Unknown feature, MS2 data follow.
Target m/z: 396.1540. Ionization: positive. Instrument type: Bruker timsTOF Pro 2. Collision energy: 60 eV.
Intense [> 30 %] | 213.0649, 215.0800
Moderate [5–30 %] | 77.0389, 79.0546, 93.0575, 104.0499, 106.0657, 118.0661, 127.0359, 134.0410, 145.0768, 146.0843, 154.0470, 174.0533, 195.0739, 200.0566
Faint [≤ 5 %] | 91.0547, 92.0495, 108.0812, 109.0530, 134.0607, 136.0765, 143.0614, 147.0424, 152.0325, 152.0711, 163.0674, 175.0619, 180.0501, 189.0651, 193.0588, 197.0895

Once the [M+H]+ adduct is accounted for, M = 396.1540 - 1.0073 = 395.1467 Da.
Accurate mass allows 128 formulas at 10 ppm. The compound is C19H20F3N3O3 (+2.7 ppm, 10 rings plus double bonds).
Fragment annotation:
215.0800 C10H10F3N2+, loss of C9H11NO3
200.0566 C9H7F3N2+, loss of C10H14NO3
174.0533 C8H7F3N+, loss of C11H14N2O3
146.0843 C9H10N2+, loss of C10H11F3NO3
104.0499 C7H6N+, loss of C12H15F3N2O3
93.0575 C6H7N+, loss of C13H14F3N2O3
77.0389 C6H5+, loss of C13H16F3N3O3; phenyl
The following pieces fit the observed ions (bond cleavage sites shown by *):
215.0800 *C1CCc2nc(C)nc(C(F)(F)F)c2C1
200.0566 *c1nc2c(c(C(F)(F)F)n1)CC(*)CC2
146.0843 *c1nc(C)nc2c1CC(*)CC2
Identified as N-[3-(hydroxymethyl)-4-methoxyphenyl]-2-methyl-4-(trifluoromethyl)-5,6,7,8-tetrahydroquinazoline-6-carboxamide (C19H20F3N3O3); SMILES: C1c2c(nc(C)nc2C(F)(F)F)CCC1C(=O)Nc1ccc(OC)c(CO)c1
